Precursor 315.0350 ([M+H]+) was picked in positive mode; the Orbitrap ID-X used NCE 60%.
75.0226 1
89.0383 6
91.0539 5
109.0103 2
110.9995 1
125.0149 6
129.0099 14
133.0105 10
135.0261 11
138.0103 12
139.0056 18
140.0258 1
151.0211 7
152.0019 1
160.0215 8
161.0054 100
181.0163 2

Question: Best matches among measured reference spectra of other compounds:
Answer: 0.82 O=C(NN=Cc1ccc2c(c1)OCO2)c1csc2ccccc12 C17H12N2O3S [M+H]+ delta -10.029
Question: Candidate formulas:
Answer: C15H13Cl2FO2 (+0.2 ppm), C14H4F6N2 (-0.5 ppm), C16H11ClN2OS (-1.1 ppm), C9H11FO11 (-2.6 ppm); 42 CHNOPSFCl formulas within 5 ppm
Question: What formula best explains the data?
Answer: C16H11ClN2OS
Question: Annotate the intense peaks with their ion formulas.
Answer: 161.0054 C9H5OS+; 160.0215 C9H6NS+; 138.0103 C7H5ClN+; 135.0261 C8H7S+; 133.0105 C8H5S+
Question: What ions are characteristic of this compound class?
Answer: 125.0149 = chlorobenzyl, 91.0539 = benzyl/tropylium
Question: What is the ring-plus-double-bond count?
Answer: 12
Question: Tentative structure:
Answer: c1(C=NNC(=O)c2csc3ccccc23)cccc(Cl)c1
